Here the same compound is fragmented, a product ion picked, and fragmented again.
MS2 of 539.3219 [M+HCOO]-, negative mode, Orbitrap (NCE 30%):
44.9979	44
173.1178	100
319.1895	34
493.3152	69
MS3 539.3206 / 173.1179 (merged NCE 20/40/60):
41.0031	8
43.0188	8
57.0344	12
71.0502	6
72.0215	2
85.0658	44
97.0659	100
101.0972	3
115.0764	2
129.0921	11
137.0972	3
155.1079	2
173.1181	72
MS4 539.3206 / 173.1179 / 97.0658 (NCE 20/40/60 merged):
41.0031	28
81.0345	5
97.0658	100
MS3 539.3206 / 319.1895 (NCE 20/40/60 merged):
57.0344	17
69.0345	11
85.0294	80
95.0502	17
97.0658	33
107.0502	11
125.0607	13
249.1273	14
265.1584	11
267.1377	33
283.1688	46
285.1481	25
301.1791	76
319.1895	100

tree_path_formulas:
C29H47O9-, minus C20H30O6 gives C9H17O3-, minus C3H8O2 gives C6H9O-
C29H47O9-, minus C10H20O5 gives C19H27O4-
{"formula": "C28H46O7", "smiles": "CC(CC(O)C(C)(O)C1CCC2(O)C3=CC(=O)C4CC(O)C(O)CC4(C)C3CCC12C)C(C)(C)O", "name": "Makisteron-A"}
